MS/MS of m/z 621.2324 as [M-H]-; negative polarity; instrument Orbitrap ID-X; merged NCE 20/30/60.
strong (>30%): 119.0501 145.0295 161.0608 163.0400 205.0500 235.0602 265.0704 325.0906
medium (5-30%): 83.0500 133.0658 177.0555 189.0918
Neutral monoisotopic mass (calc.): 622.2414. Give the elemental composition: C34H38O11. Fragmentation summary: 265.0704 C13H13O6-; 235.0602 C12H11O5-; 205.0500 C11H9O4-; 163.0400 C9H7O3-; 161.0608 C10H9O2-; 145.0295 C9H5O2-; 119.0501 C8H7O-; 83.0500 C5H7O-. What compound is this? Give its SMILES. O=C(CCc1ccc(O)cc1)CC(CCc1ccc(O)cc1)OC1OC(COC(=O)C=Cc2ccc(O)cc2)C(O)C(O)C1O.
